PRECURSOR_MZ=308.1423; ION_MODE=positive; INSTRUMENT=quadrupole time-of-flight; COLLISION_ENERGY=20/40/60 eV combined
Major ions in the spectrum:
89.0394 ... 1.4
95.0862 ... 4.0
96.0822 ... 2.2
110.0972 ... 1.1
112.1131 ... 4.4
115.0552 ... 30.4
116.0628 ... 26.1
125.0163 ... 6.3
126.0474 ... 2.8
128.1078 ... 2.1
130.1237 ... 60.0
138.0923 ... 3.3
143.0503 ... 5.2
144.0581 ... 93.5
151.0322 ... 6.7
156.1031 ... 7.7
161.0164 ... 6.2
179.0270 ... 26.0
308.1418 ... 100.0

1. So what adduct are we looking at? [M+H]+
2. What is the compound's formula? C17H22ClNO2
3. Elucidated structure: O=C(C1CC1c1cccc(Cl)c1)N1CCC(CCO)CC1
